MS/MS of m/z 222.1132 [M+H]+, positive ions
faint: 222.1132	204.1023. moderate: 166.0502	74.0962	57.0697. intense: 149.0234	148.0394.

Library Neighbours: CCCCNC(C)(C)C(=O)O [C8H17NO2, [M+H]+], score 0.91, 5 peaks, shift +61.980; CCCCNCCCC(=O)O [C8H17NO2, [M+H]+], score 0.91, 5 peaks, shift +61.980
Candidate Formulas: C9H16FNO4 (-1.9 ppm), C12H15NO3 (+3.3 ppm), C10H17F2NS (+4.3 ppm)
Formula: C12H15NO3
Fragments: 149.0234 C8H5O3+, 148.0394 C8H6NO2+, 74.0962 C4H12N+
Smiles: C(C)(C)(C)NC(=O)c1ccccc1C(=O)O
Instrument: Orbitrap ID-X
Collision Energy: NCE 20
